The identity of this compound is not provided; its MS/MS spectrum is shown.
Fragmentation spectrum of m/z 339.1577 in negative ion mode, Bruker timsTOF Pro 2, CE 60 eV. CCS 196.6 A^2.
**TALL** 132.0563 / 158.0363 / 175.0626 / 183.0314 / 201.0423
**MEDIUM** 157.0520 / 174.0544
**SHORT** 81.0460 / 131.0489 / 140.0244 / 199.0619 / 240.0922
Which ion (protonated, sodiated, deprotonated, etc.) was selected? [M-H]-. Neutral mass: 340.1648. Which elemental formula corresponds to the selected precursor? C17H19N6O2-. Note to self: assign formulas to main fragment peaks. 201.0423 C9H5N4O2-; 183.0314 C9H3N4O-; 175.0626 C8H7N4O-; 158.0363 C8H4N3O-; 157.0520 C8H5N4-; 132.0563 C7H6N3-. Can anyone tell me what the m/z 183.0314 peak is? C9H3N4O-. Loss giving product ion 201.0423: C8H14N2. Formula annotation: C17H20N6O2. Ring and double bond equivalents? 11. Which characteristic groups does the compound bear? amide, benzene ring, imidazole, pyrazole. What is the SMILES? CCC(C)n1nc(C(=O)Nc2nc3cc(C(N)=O)ccc3[nH]2)cc1C.
